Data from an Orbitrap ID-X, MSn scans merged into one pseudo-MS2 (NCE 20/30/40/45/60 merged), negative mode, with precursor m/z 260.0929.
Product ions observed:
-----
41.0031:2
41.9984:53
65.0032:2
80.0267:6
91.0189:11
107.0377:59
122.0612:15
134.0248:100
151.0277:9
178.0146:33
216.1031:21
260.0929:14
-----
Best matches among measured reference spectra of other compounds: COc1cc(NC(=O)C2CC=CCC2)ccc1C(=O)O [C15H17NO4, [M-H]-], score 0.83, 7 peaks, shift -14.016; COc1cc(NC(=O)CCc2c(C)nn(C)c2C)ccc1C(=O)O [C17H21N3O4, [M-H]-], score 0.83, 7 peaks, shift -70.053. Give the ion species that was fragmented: [M-H]-. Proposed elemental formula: C14H15NO4. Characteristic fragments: 41.9984 = cyanate. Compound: 4-(cyclopent-3-ene-1-amido)-2-methoxybenzoic acid. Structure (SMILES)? COc1cc(NC(=O)C2CC=CC2)ccc1C(=O)O.
